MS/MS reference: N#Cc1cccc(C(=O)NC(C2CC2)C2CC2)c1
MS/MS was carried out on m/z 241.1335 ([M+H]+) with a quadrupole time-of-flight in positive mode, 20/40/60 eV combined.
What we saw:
mass=241.133 rel=238 id=C15H17N2O+ | mass=130.029 rel=999 id=C8H4NO+
mass=102.035 rel=895 id=C7H4N+ | mass=95.086 rel=481 id=C7H11+
mass=75.023 rel=135 id=C6H3+ | mass=67.054 rel=103 id=C5H7+
